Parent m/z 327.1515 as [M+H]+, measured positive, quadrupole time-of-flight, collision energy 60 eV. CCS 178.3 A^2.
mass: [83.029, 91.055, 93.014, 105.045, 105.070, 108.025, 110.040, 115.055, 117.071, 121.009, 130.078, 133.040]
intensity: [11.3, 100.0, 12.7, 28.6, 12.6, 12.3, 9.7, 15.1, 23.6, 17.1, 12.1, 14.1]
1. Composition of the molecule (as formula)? C19H19FN2O2
2. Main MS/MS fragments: 121.009 C7H2FO+, 105.045 C6H5N2+, 91.055 C7H7+
3. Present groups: amide; benzene ring; aryl fluoride
4. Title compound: 5-(2-cyclopropyl-3-phenylpropanamido)-2-fluorobenzamide
5. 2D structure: NC(=O)c1cc(NC(=O)C(Cc2ccccc2)C2CC2)ccc1F
